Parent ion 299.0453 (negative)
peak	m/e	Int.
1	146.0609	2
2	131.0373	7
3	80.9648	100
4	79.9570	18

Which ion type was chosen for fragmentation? [M-H]-
If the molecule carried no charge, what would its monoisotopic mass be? 300.0528
Candidate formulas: C8H14F2N4O2S2 (-0.2 ppm), C10H12N4O5S (-0.9 ppm), C6H8F4N8S (-1.0 ppm), C10H18ClO6P (-1.3 ppm); 34 CHNOPSFCl formulas within 5 ppm
Best-fit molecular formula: C10H12N4O5S
Ion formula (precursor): C10H11N4O5S-
Identify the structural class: Indoles and derivatives
What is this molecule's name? Carbazochrome sulfonic acid
Best-matching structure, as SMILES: c1c2c(cc(O)c1N=NC(N)=O)N(C)C(S(=O)(=O)O)C2
Which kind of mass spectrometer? Orbitrap ID-X
Which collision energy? 60% (normalized)
